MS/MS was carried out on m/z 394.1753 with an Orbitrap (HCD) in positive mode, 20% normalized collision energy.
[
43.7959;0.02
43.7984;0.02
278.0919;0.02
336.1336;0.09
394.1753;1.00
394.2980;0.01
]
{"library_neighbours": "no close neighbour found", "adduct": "[M+H]+", "neutral_mass": "393.1689", "candidate_formulas": "C18H27F3NO3P (-0.1 ppm), C10H23F4N9OS (-0.6 ppm), C15H20FN9O3 (+1.8 ppm), C22H23N3O4 (-2.1 ppm), C12H27ClF3N7S (-2.3 ppm); 44 CHNOPSFCl formulas within 5 ppm", "formula": "C22H23N3O4", "class": "Benzodiazines", "smiles": "C#Cc1cccc(Nc2ncnc3cc(OCCOC)c(OCCOC)cc23)c1", "name": "Erlotinib"}
